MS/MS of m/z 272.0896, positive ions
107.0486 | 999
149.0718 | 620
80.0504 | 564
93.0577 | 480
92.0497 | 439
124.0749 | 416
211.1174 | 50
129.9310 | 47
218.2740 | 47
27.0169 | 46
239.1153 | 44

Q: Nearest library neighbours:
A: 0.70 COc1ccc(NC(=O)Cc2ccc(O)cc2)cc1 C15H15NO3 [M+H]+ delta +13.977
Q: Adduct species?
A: [M+Na]+
Q: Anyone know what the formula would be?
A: C13H15NO4
Q: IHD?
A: 7
Q: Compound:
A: 2-[1-(3-methoxybenzamido)cyclopropyl]acetic acid
Q: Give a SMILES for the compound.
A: COc1cccc(C(=O)NC2(CC(=O)O)CC2)c1
Q: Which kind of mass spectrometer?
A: Bruker timsTOF Pro 2
Q: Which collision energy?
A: 40 eV
Q: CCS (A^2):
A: 228.6
